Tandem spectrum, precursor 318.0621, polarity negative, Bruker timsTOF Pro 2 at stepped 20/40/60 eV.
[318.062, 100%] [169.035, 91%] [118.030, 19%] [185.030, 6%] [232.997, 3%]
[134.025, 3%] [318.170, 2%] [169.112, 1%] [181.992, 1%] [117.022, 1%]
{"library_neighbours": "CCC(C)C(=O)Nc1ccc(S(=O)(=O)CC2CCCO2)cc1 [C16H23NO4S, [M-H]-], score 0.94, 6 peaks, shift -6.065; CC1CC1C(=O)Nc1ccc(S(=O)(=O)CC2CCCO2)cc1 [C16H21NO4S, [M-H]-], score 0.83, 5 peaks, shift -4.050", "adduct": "[M-H]-", "formula": "C13H15F2NO4S", "rdbe": "6", "smiles": "O=C(Nc1ccc(S(=O)(=O)CC2CCCO2)cc1)C(F)F"}
